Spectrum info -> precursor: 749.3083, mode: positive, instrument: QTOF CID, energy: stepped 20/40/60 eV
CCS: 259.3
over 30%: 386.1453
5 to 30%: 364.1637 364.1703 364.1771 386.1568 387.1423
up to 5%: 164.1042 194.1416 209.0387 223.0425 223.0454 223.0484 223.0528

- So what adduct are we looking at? [2M+Na]+
- What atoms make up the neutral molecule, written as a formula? C21H21N3O3
- Structure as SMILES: O=C(CCc1nc2ccccc2c(=O)[nH]1)N1CC(COc2ccccc2)C1
